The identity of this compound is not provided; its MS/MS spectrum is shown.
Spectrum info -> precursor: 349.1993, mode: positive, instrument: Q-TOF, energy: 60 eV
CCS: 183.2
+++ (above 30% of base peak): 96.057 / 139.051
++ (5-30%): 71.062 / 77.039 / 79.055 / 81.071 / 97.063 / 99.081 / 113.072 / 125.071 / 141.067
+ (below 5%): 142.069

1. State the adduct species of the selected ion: [M+H]+
2. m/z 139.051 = C6H7N2O2+
3. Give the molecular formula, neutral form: C16H24N6O3
4. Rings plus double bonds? 8
5. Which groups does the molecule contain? amide, pyrazole
6. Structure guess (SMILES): Cc1nn(C)c(OCC2CCCCO2)c1C(=O)NCc1cnn(C)n1
